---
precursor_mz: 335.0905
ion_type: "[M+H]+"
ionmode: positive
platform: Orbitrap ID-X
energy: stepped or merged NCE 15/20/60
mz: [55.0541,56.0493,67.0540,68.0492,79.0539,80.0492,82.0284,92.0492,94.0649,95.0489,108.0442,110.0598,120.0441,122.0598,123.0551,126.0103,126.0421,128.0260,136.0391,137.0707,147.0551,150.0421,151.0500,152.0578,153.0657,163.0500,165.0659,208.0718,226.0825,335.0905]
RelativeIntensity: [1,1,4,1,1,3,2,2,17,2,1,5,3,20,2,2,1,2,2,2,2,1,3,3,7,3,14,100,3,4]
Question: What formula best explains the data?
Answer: C15H15ClN4O3
Question: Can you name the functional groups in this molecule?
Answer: urea; benzene ring; pyrrolidine; pyrimidine; aryl chloride
Question: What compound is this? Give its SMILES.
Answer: O=C(Nc1ccccc1Cl)N1CCC(c2cc(=O)[nH]c(=O)[nH]2)C1
